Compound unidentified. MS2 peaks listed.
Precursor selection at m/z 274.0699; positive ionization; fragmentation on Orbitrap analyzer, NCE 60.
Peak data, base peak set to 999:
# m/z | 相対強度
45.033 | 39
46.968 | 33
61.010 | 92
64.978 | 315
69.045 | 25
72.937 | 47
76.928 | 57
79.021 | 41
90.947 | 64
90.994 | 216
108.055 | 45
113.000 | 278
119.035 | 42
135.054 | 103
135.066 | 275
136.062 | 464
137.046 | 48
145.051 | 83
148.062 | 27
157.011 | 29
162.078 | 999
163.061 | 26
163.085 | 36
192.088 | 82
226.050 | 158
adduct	[M+H]+
formula	C8H12N5O4P
groups	imidazole, pyrimidine
name	Adefovir
smiles	Nc1ncnc2c1ncn2CCOCP(=O)(O)O
